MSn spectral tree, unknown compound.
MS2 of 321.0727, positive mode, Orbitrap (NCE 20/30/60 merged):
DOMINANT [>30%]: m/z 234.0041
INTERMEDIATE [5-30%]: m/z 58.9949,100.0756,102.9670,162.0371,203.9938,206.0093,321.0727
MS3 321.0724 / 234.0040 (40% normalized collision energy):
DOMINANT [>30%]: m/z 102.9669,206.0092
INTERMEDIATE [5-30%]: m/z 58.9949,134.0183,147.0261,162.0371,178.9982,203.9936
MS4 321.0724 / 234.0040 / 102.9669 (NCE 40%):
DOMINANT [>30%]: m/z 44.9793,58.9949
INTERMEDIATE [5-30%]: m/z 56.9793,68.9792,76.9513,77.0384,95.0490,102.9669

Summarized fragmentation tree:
C15H17N2O2S2+, minus C4H9NO gives C11H8NOS2+
1. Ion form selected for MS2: [M+H]+
2. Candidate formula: C15H16N2O2S2
3. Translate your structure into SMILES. O=C(CSc1nc(-c2ccccc2)cs1)N1CCOCC1
